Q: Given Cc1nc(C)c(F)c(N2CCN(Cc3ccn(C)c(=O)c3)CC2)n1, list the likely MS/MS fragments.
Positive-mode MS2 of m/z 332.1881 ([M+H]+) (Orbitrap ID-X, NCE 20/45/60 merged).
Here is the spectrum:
(332.1883, 100), (168.0932, 79), (94.0651, 10)
(125.0509, 8), (194.1090, 6), (142.0775, 5)
(165.1024, 5), (141.0822, 5), (110.0600, 4)
(148.0756, 4), (136.0757, 3), (108.0808, 3)
(127.0666, 3)
